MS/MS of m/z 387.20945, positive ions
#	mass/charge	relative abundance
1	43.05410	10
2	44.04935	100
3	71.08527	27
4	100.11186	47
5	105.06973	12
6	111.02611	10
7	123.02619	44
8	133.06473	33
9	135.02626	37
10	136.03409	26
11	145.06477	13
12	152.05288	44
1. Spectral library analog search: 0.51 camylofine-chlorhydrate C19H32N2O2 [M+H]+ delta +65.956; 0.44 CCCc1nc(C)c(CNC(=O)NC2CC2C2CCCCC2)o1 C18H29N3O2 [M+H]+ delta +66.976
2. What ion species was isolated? [M+H]+
3. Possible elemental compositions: C20H32FO4P (-0.1 ppm), C22H30N2O2S (-1.6 ppm), C30H26 (-3.3 ppm), C18H33ClF2O4 (-3.5 ppm), C13H29F2N6O3P (+3.9 ppm); 36 CHNOPSFCl formulas within 5 ppm
4. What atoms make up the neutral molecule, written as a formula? C22H30N2O2S
5. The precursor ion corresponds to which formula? C22H31N2O2S+
6. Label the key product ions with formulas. 123.02619 C7H7S+; 100.11186 C6H14N+; 44.04935 C2H6N+
7. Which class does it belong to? Organic acids and derivatives > Carboxylic acids and derivatives > Amino acids, peptides, and analogues
8. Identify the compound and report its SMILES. CCC(C)CNCC(=O)N1CCc2sccc2C1COc1cccc(C)c1
9. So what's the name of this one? RU-SKI 43
10. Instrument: Orbitrap ID-X
11. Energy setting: 60% (normalized)
